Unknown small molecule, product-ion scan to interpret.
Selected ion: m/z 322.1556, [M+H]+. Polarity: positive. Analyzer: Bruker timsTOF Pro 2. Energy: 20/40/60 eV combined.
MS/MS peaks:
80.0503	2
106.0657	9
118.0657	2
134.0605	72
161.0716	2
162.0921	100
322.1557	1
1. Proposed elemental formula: C19H19N3O2
2. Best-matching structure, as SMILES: O=C(NC1CCCOC1c1ccncc1)c1ccc2[nH]ccc2c1
